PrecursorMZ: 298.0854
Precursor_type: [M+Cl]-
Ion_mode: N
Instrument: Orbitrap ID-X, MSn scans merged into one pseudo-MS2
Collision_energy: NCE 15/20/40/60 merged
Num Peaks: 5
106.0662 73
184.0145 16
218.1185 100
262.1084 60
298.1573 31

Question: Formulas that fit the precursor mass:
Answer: C14H17NO4 (+0.9 ppm), C12H19F2NOS (+1.7 ppm), C8H18N5O3P (+4.8 ppm); 8 CHNOPSFCl formulas within 5 ppm
Question: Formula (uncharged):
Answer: C14H17NO4
Question: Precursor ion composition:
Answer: C14H17ClNO4-
Question: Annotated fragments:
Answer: 262.1084 C14H16NO4-; 218.1185 C13H16NO2-; 106.0662 C7H8N-
Question: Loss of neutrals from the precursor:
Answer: ClH (hydrogen chloride) to 262.1084
Question: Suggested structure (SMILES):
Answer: C(=O)(O)c1ccc(NC(=O)C2CCOCC2)cc1C
